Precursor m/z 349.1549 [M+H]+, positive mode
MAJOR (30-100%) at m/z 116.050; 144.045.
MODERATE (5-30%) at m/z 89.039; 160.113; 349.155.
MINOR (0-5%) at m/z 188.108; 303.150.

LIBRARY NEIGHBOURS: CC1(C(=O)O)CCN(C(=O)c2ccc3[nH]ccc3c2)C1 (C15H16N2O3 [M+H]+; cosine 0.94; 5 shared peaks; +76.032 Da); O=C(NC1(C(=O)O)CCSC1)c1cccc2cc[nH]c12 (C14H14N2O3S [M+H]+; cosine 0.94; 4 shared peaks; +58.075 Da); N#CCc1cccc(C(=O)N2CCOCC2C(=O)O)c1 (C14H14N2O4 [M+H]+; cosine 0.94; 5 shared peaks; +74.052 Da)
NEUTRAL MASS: 348.1474
CANDIDATE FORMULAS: C21H20N2O3 (+0.7 ppm), C11H18F2N8O3 (+1.8 ppm), C13H27ClF2N2O2S (+7.6 ppm); 70 CHNOPSFCl formulas within 10 ppm
FORMULA: C21H20N2O3
PRECURSOR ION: C21H21N2O3+
FRAGMENTS: 160.113 C11H14N+, 144.045 C9H6NO+, 116.050 C8H6N+
GROUPS: carboxylic acid, amide, benzene ring, indole, piperidine
SMILES: O=C(c1cccc2cc[nH]c12)N1CCC(C(=O)O)(c2ccccc2)CC1
INSTRUMENT: Bruker timsTOF Pro 2
COLLISION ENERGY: stepped 20/40/60 eV
CCS: 182.6
